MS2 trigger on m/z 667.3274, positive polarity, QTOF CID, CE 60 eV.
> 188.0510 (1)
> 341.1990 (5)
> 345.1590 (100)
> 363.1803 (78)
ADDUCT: [2M+Na]+
FORMULA: C17H23FN2O3
FRAGMENTS: 345.1590 C17H23FN2NaO3+
SMILES: C(C)NC(=O)C1(NC(=O)CCOc2ccc(F)cc2)CCCC1
